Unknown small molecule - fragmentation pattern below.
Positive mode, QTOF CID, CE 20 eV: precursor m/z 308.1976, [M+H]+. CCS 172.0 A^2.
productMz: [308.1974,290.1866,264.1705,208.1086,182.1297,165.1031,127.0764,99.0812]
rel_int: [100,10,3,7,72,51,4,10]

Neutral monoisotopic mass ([M+H]+): 308.1976 - 1.0073 = 307.1903 Da
Within 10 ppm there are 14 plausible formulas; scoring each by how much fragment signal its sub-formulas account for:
C9H25N9OS +0.2 ppm, 67%
C16H25N3O3 +2.4 ppm, 100%
C14H30NO4P -3.0 ppm, 100%
C14H22FN7 -5.7 ppm, 85%
C9H22FN9O2 +7.4 ppm, 67%
Candidate C16H25N3O3 preferred (+2.4 ppm, RDBE 6); candidates such as C14H30NO4P achieve the same coverage only with more heteroatom kinds.
The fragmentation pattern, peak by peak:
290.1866 C16H24N3O2+, loss of water (H2O)
208.1086 C10H14N3O2+, loss of C6H12O
182.1297 C9H16N3O+, loss of C7H10O2
165.1031 C9H13N2O+, loss of C7H13NO2
127.0764 C7H11O2+, loss of C9H15N3O
99.0812 C6H11O+, loss of C10H15N3O2
Which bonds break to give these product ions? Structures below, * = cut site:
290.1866 *CCCC(C(=O)NCc1c(CC)c(CC)n[nH]c1=O)C(*)C
208.1086 *C(=O)NCc1c(CC)c(CC)n[nH]c1=O
182.1297 *NCc1c(CC)c(CC)n[nH]c1=O
165.1031 *Cc1c(CC)c(CC)n[nH]c1=O
The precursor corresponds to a C16H25N3O3 species with structure CCc1n[nH]c(=O)c(CNC(=O)C2CCCOC2C)c1CC.
